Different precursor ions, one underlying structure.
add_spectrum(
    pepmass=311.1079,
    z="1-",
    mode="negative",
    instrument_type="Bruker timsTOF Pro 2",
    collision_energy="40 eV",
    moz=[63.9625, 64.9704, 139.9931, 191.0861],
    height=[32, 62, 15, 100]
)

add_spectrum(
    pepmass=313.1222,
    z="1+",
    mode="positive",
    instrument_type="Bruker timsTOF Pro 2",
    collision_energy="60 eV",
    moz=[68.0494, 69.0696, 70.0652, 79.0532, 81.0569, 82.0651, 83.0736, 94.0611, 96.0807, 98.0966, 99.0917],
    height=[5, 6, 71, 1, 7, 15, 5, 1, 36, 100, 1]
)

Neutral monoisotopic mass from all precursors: 312.1152 from 311.1079 as [M-H]-; 312.1149 from 313.1222 as [M+H]+.
Composition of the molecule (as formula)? C14H20N2O4S. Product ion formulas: from the [M-H]- precursor, 191.0861 C7H15N2O2S-; 139.9931 C6H4O2S-; 64.9704 HO2S-; 63.9625 O2S-. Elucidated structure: C1CC(N(C)S(=O)(=O)c2cccc(C(=O)O)c2)CCN1C.
